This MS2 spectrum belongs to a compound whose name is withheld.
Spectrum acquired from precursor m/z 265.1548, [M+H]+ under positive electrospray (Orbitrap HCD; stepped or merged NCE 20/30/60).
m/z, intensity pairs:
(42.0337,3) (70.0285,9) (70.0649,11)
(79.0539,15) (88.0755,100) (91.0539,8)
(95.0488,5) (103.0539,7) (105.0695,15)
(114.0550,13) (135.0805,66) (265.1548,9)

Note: [M+H]+ assumed; M = 265.1548 - 1.0073 = 264.1475 Da.
6 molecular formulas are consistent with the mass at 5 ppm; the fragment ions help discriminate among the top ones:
C14H20N2O3 +0.5 ppm, 100%
C7H20N8OS -2.1 ppm, 56%
C8H21N6O2P +4.4 ppm, 88%
Going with C14H20N2O3 here - most fragments fit it, +0.5 ppm off, RDBE 6.
Fragment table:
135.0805 C9H11O+, loss of C5H10N2O2
114.0550 C5H8NO2+, loss of C9H13NO
105.0695 C8H9+, loss of C6H12N2O3
88.0755 C4H10NO+, loss of C10H11NO2
79.0539 C6H7+, loss of C8H14N2O3
70.0649 C4H8N+, loss of C10H13NO3
70.0285 C3H4NO+, loss of C11H17NO2
Identified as COc1cc(C)cc(CNC(=O)N2CCOCC2)c1 (molecular formula C14H20N2O3).
